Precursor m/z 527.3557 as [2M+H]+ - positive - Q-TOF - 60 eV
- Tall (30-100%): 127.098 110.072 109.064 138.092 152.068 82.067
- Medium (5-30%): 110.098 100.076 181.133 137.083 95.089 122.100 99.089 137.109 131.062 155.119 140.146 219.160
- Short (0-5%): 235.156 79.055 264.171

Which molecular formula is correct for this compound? C13H21N5O. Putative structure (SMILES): CCn1cc(CNC(=O)C2NCC23CCCC3)nn1.
